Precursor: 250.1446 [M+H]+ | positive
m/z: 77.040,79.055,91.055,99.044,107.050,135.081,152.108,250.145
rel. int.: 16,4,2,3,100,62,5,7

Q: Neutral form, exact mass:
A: 249.1365
Q: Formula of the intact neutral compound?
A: C14H19NO3
Q: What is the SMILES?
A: CC(Cc1ccc(O)cc1)NC(=O)C1CCOC1
Q: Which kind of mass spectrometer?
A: Bruker timsTOF Pro 2
Q: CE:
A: stepped 20/40/60 eV
Q: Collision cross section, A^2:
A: 156.2
